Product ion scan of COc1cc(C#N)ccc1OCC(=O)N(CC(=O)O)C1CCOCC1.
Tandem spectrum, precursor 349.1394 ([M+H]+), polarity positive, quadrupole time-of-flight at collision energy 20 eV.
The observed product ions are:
- 67.0550,4%
- 83.0490,4%
- 85.0648,44%
- 88.0393,8%
- 160.0972,3%
- 162.0553,38%
- 172.0970,4%
- 191.0818,4%
- 219.0771,53%
- 247.0707,14%
- 265.0824,100%
- 349.1401,22%
